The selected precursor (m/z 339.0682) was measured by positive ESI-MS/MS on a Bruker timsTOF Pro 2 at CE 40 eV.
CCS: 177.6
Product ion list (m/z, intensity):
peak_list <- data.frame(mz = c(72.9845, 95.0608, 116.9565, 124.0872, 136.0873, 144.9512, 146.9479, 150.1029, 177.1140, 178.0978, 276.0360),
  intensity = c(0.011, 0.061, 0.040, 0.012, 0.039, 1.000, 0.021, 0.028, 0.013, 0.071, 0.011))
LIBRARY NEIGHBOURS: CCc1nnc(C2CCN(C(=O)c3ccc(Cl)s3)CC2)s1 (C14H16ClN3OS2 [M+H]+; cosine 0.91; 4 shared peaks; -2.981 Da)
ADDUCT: [M+H]+
FORMULA: C14H15ClN4O2S
SMILES: Cn1nccc1C1NC(=O)CCC1NC(=O)c1ccsc1Cl
